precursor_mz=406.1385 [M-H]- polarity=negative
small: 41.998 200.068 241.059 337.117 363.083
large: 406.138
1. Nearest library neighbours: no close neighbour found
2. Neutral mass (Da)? 407.1457
3. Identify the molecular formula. C20H20F3N3O3
4. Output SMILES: CC(C)Oc1cncc(C(=O)N2CCNC(=O)C2c2ccc(C(F)(F)F)cc2)c1
5. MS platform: Orbitrap ID-X
6. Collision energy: 20% (normalized)
